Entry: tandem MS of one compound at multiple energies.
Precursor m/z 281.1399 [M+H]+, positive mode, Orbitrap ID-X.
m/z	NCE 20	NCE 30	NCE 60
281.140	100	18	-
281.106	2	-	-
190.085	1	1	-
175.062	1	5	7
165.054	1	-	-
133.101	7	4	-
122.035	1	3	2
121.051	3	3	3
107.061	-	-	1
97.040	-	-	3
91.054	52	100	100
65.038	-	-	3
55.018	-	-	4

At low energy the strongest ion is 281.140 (C16H17N4O+), but at high energy 91.054 (C7H7+) outgrows it.
Q: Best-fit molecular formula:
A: C16H16N4O
Q: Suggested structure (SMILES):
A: CCC(Cc1ccccc1)c1nc(-c2ncccn2)no1
